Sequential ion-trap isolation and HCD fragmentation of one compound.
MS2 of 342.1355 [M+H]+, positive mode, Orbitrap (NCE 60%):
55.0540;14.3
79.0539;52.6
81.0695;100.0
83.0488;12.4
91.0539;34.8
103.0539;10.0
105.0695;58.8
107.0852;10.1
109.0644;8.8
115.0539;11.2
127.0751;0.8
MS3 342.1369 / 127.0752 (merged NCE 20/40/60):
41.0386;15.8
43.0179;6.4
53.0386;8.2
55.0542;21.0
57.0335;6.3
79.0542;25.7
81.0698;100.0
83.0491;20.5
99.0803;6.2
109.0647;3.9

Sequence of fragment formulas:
C16H24NO5S+, minus C9H13NO3S gives C7H11O2+
1. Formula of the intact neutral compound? C16H23NO5S
2. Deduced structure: COc1ccc(S(=O)(=O)NC(=O)C2CCCOCC2)c(C)c1C
